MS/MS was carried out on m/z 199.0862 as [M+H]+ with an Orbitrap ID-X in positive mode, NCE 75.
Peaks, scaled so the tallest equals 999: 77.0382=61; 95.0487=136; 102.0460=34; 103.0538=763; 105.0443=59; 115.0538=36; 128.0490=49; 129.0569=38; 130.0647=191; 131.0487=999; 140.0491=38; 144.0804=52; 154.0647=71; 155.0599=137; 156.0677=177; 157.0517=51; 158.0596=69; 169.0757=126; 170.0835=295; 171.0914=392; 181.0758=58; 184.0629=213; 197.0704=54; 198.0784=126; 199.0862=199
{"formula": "C12H10N2O", "groups": "benzene ring; pyridine; indole", "smiles": "c12[nH]c3cc(=O)ccc3c1cc[nH]c2C", "name": "Harmol", "reported_from": "Peganum harmala, Passiflora incarnata, Passiflora sexflora, among others"}
